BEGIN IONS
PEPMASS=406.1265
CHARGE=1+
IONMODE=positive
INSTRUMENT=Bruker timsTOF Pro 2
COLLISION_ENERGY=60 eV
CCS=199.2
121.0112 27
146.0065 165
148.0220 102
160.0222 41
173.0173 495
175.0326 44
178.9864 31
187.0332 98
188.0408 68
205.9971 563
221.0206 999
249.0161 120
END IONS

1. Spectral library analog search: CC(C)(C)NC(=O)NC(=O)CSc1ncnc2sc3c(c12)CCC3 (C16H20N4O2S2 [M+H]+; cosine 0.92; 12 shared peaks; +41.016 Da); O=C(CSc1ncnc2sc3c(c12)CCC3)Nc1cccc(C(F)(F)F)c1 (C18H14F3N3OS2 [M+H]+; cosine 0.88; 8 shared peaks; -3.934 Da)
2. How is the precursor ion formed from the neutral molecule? [M+H]+
3. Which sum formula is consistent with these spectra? C19H23N3O3S2
4. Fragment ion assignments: 221.0206 C10H9N2S2+, 205.9971 C9H6N2S2+, 173.0173 C9H5N2S+
5. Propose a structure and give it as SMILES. CCOC(=O)C1CCN(C(=O)CSc2ncnc3sc4c(c23)CCC4)CC1
